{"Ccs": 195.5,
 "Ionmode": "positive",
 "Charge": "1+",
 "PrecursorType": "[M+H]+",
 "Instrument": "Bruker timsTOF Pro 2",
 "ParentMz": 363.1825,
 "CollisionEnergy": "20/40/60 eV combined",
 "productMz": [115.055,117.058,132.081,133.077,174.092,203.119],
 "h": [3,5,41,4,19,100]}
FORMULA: C21H22N4O2
PRECURSOR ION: C21H23N4O2+
FRAGMENTS: 203.119 C12H15N2O+; 174.092 C11H12NO+; 133.077 C8H9N2+; 132.081 C9H10N+; 117.058 C8H7N+; 115.055 C9H7+
RDBE: 13
NAME: N-(2-{[3-(3-methylphenyl)-1,2,4-oxadiazol-5-yl]methyl}-1,2,3,4-tetrahydroisoquinolin-5-yl)acetamide
SMILES: CC(=O)Nc1cccc2c1CCN(Cc1nc(-c3cccc(C)c3)no1)C2
